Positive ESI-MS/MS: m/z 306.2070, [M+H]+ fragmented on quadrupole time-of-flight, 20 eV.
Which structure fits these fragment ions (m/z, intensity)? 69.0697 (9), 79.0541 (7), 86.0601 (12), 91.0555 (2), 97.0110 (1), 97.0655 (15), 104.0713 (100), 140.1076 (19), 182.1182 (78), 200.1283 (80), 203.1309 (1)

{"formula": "C18H27NO3", "smiles": "C#CCC1(COC(=O)CC(C)NC(=O)C2CCCC2)CCC1", "name": "[1-(prop-2-yn-1-yl)cyclobutyl]methyl 3-(cyclopentylformamido)butanoate"}
